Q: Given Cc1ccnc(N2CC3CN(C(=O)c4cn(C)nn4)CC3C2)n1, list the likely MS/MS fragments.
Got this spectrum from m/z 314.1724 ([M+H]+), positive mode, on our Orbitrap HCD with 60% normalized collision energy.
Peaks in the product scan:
high (over 30%): 82.028, 84.044, 136.087 | mid (5 to 30%): 42.034, 44.049, 58.065, 82.065, 95.060, 99.091, 122.071, 148.087, 160.087, 172.087, 174.102, 205.145 | low (up to 5%): 94.065
